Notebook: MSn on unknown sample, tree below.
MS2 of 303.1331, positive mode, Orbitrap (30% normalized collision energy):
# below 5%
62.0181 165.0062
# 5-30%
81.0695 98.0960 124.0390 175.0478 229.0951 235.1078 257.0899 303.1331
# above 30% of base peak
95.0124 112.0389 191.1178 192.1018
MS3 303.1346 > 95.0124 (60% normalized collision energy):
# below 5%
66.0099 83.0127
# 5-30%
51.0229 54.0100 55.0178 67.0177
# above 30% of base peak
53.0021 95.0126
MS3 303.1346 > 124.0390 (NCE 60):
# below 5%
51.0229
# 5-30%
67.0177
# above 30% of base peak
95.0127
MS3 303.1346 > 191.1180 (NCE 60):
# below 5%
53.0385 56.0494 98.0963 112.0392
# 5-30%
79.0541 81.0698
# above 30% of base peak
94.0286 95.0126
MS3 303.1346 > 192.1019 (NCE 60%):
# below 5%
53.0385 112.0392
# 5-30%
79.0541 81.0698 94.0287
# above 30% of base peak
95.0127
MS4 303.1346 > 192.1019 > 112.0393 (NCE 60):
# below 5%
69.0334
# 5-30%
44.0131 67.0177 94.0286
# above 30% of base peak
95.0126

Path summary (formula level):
C16H19N2O4+ -(C11H16N2O2)-> C5H3O2+
C16H19N2O4+ -(C10H13NO2)-> C6H6NO2+
C16H19N2O4+ -(C5H4O3)-> C11H15N2O+
C16H19N2O4+ -(C5H5NO2)-> C11H14NO2+ -(C6H8)-> C5H6NO2+
adduct: [M+H]+
formula: C16H18N2O4
smiles: O=C(NC1CCCCC1NC(=O)c1ccco1)c1ccco1
